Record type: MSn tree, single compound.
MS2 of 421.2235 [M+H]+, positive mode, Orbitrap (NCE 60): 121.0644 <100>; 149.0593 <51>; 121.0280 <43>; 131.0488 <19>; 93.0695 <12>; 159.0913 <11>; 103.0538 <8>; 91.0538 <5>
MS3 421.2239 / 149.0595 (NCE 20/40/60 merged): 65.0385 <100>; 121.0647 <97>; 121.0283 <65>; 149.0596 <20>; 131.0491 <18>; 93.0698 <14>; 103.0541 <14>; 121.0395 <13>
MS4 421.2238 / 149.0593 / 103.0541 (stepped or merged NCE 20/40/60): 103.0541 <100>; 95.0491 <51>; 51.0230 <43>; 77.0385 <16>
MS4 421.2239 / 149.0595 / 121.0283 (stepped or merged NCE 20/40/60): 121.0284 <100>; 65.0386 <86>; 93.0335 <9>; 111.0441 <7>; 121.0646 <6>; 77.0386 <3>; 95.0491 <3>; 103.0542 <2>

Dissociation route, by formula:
C24H29N4O3+, minus C15H20N4O gives C9H9O2+, minus CH2O2 gives C8H7+
C24H29N4O3+, minus C15H20N4O gives C9H9O2+, minus C2H4 gives C7H5O2+
1. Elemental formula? C24H28N4O3
2. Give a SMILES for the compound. C(=O)(NCc1nc2ccccc2n1CC)C1CCCN1C(=O)c1ccccc1OCC
